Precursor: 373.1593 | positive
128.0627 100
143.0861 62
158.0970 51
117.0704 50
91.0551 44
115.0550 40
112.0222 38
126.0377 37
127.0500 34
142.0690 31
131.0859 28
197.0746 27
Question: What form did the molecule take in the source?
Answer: [M+H]+
Question: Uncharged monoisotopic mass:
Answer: 372.1508
Question: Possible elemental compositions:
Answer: C10H25FN8O2S2 (-1.5 ppm), C13H24N8OS2 (+1.5 ppm), C20H24N2O3S (+3.4 ppm), C18H26F2N2S2 (+4.0 ppm); 92 CHNOPSFCl formulas within 10 ppm
Question: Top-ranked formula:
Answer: C20H24N2O3S
Question: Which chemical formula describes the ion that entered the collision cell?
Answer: C20H25N2O3S+
Question: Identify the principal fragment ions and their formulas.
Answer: 158.0970 C11H12N+; 143.0861 C11H11+; 128.0627 C10H8+; 117.0704 C9H9+; 91.0551 C7H7+
Question: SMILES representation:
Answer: CC(C)(C)c1ncsc1C(=O)N1CCC(C(=O)O)(c2ccccc2)CC1
Question: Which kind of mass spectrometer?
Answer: Bruker timsTOF Pro 2
Question: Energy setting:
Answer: 60 eV
Question: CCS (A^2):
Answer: 191.7
